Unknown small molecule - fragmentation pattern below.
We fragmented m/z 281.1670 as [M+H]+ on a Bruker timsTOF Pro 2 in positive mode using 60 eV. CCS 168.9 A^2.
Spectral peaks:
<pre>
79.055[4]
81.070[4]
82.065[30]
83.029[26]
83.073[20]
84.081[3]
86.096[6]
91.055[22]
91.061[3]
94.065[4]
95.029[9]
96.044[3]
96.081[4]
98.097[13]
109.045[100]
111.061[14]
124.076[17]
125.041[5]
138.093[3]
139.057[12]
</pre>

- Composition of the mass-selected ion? C15H22FN2O2+
- Assign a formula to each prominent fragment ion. 109.045 C7H6F+, 91.055 C7H7+, 83.073 C5H9N+, 83.029 C5H4F+, 82.065 C5H8N+
- Assign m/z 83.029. C5H4F+
- If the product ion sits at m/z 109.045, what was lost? C8H16N2O2
- what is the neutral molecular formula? C15H21FN2O2
- What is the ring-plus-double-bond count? 6
- Anyone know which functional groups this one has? amide, secondary amine, benzene ring, pyrrolidine, aryl fluoride
- Inferred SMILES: Cc1ccc(F)c(OCC(=O)NC2CCNC2(C)C)c1
